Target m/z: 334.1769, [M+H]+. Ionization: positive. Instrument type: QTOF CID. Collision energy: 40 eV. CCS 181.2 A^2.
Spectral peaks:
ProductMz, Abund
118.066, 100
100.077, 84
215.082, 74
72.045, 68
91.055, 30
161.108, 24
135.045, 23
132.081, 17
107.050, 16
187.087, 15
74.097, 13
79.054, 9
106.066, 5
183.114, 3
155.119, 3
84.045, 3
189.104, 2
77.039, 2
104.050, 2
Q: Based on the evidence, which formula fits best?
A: C17H23N3O4
Q: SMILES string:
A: CCN(CC)C(=O)NC1CCN(C(C(=O)O)c2ccccc2)C1=O
Q: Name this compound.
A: 2-{3-[(diethylcarbamoyl)amino]-2-oxopyrrolidin-1-yl}-2-phenylacetic acid
